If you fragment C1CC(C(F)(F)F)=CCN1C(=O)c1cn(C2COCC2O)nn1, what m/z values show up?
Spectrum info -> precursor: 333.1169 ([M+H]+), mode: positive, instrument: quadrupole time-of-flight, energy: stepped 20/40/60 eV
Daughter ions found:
- >30%: 333.1171 [C13H16F3N4O3+]	305.1116	156.0666
- 5-30%: 261.0852	219.0743	178.0489	150.0542	80.0507
- <5%: 159.0432	154.0503	112.0405
CCS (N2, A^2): 174.8
